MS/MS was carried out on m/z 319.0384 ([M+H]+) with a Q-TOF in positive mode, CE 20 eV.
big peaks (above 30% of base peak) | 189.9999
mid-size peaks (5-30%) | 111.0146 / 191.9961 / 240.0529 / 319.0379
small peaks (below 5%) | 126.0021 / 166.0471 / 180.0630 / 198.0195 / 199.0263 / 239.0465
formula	C12H12F2N2O2S2
smiles	CS(=O)(=O)Cc1nc(CNc2ccc(F)c(F)c2)cs1
